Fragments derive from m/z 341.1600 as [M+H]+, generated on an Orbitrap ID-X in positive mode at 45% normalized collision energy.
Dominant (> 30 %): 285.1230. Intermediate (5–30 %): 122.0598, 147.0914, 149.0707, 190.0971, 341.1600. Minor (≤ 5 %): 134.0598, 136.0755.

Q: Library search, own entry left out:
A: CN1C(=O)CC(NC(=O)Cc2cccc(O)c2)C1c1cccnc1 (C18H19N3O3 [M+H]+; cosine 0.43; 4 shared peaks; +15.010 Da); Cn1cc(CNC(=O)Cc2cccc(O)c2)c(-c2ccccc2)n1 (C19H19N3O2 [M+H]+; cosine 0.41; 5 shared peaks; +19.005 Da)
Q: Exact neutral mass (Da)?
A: 340.1535
Q: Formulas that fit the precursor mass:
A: C10H24N6O5S (-0.5 ppm), C15H24ClF3N2O (-0.6 ppm), C10H21F5N4O3 (-1.9 ppm), C18H20N4O3 (-2.4 ppm); 27 CHNOPSFCl formulas within 5 ppm
Q: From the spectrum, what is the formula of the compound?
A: C18H20N4O3
Q: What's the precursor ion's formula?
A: C18H21N4O3+
Q: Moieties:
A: amide; methoxy; benzene ring
Q: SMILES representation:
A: COc1ccc(NC(=O)Cn2c(C)cc(-c3nnc(C)o3)c2C)cc1
Q: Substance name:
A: 2-[2,5-dimethyl-3-(5-methyl-1,3,4-oxadiazol-2-yl)-1H-pyrrol-1-yl]-N-(4-methoxyphenyl)acetamide
